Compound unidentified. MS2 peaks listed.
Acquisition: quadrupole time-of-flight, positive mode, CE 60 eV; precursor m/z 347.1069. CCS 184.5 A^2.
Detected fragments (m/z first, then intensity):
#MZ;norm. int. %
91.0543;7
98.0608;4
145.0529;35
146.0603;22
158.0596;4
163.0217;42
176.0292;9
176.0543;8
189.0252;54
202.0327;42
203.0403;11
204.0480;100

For [M+H]+ the neutral molecule weighs 347.1069 - 1.0073 = 346.0996.
Of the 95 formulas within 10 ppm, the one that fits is C17H18N2O4S (+2.6 ppm, RDBE 10).
Interpreting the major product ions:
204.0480 C11H10NOS+, loss of C6H9NO3
203.0403 C11H9NOS+, loss of C6H10NO3
202.0327 C11H8NOS+, loss of C6H11NO3
189.0252 C10H7NOS+, loss of C7H12NO3
176.0543 C10H10NS+, loss of C7H9NO4
98.0608 C5H8NO+, loss of C12H11NO3S
91.0543 C7H7+, loss of C10H12N2O4S; benzyl/tropylium
The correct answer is 2-(2,3-dihydro-1-benzofuran-5-yl)-N-[(3R,4S)-4-hydroxyoxolan-3-yl]-N-methyl-1,3-thiazole-5-carboxamide, C17H18N2O4S, SMILES CN(C(=O)c1cnc(-c2ccc3c(c2)CCO3)s1)C1COCC1O.
